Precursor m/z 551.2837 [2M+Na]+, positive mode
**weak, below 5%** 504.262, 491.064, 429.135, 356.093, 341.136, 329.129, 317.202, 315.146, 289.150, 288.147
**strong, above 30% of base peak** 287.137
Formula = C14H20N2O3
Precursor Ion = C28H40N4NaO6+
Fragments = 287.137 C14H20N2NaO3+
Rdbe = 6
Instrument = Bruker timsTOF Pro 2
Collision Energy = 40 eV
Ccs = 237.7
